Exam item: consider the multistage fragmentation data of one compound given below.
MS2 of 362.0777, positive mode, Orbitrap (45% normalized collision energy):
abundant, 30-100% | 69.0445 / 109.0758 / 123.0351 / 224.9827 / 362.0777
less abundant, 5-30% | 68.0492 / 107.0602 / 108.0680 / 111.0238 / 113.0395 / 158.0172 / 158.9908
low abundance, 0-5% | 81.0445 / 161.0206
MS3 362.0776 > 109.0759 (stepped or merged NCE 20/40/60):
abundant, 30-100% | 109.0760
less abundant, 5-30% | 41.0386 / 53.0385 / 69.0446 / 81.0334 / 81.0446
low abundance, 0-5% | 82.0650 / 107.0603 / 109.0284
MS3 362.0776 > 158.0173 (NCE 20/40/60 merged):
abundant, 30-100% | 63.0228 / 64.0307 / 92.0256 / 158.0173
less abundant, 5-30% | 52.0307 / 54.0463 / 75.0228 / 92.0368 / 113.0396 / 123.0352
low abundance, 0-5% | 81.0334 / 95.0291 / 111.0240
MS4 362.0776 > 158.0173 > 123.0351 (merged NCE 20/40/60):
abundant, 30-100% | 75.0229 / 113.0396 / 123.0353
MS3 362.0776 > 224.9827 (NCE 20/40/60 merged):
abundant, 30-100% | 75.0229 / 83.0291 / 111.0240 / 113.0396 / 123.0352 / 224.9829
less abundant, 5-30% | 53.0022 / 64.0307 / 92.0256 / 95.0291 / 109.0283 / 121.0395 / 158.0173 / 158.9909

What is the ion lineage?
C14H15F3N3O3S+ -(C8H6F3NO3S)-> C6H9N2+
C14H15F3N3O3S+ -(C7H11N3)-> C7H4F3O3S+
adduct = [M+H]+
formula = C14H14F3N3O3S
smiles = O=S(=O)(c1ccccc1OC(F)(F)F)N1CC(Cn2ccnc2)C1
